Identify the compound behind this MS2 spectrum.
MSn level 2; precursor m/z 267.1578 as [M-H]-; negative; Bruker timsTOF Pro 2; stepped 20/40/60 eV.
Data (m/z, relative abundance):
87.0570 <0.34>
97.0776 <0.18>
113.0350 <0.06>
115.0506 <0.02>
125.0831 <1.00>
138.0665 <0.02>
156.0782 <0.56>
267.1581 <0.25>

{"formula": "C11H20N6O2", "smiles": "CC(NC(=O)C(C)n1nnnc1C(C)(C)C)C(N)=O"}
